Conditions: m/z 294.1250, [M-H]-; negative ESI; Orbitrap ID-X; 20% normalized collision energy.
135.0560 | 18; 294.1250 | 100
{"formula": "C17H17N3O2", "smiles": "NC(=O)c1ccc(NC(=O)C2Cc3ccccc3CN2)cc1", "name": "N-(4-carbamoylphenyl)-1,2,3,4-tetrahydroisoquinoline-3-carboxamide"}
